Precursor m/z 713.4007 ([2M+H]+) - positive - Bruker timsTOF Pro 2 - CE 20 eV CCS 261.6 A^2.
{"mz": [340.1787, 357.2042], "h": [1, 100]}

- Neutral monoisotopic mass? 356.1961
- Molecular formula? C18H24N6O2
- Functional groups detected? amide; piperidine
- Give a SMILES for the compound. C1CCn2c(nnc2C2CCCCN2C(=O)c2cc(C(N)=O)cn2C)C1
- What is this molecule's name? 1-methyl-5-(2-{5H,6H,7H,8H-[1,2,4]triazolo[4,3-a]pyridin-3-yl}piperidine-1-carbonyl)-1H-pyrrole-3-carboxamide
